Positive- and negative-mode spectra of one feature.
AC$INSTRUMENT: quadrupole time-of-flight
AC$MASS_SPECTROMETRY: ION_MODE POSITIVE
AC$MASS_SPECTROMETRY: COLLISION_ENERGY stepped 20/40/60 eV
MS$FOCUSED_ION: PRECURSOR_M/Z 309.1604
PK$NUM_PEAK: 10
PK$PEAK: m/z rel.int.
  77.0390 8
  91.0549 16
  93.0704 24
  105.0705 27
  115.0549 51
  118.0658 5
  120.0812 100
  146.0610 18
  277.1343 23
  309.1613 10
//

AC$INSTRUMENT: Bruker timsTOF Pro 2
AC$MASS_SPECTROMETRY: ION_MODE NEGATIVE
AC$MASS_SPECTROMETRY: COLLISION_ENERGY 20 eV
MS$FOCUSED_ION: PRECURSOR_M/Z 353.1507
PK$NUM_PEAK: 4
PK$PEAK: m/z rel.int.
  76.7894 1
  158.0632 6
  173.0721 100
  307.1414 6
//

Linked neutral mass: 308.1531 from 309.1604 as [M+H]+, 308.1525 from 353.1507 as [M+HCOO]-
{"formula": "C19H20N2O2", "fragments": "from the [M+H]+ precursor, 277.1343 C18H17N2O+, 120.0812 C8H10N+, 115.0549 C9H7+, 105.0705 C8H9+, 93.0704 C7H9+", "smiles": "COCc1ccccc1CNC(=O)NCC#Cc1ccccc1"}
